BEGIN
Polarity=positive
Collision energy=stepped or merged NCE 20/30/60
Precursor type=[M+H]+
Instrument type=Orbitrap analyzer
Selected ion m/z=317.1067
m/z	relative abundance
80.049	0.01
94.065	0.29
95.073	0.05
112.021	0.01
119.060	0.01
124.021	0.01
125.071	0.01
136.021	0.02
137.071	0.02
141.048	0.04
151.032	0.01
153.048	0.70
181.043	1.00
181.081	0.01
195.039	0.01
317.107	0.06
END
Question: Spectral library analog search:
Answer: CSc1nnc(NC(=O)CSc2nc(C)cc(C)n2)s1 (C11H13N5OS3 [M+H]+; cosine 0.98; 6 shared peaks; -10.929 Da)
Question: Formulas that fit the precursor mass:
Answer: C15H16N4O2S (+0.1 ppm), C10H17ClN8S (+2.8 ppm), C12H17FN4O3S (-3.5 ppm), C10H20O11 (-3.6 ppm); 28 CHNOPSFCl formulas within 5 ppm
Question: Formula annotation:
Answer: C15H16N4O2S
Question: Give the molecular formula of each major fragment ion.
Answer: 181.043 C8H9N2OS+, 153.048 C7H9N2S+, 94.065 C6H8N+
Question: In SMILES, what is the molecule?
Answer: Cc1cc(C)nc(SCC(=O)NN=Cc2cccc(O)c2)n1
Question: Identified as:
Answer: 2-[(4,6-dimethyl-2-pyrimidinyl)sulfanyl]-N'-(3-hydroxybenzylidene)acetohydrazide
